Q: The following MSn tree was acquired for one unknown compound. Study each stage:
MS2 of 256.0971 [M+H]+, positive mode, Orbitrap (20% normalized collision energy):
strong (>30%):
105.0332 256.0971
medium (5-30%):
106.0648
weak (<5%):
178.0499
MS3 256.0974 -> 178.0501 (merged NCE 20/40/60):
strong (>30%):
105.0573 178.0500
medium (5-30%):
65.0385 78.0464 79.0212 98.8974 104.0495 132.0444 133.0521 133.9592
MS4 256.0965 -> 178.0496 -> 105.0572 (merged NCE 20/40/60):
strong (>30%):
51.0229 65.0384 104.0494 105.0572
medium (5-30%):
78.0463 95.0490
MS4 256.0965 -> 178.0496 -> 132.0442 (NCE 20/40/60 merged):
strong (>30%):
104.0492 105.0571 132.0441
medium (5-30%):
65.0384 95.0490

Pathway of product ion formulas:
C15H14NO3+ -(C6H6)-> C9H8NO3+ -(C2HO3)-> C7H7N+
C15H14NO3+ -(C6H6)-> C9H8NO3+ -(CH2O2)-> C8H6NO+
formula: C15H13NO3
smiles: O=C(c1ccccc1)c1ccc2n1CCC2C(=O)O
name: Ketorolac
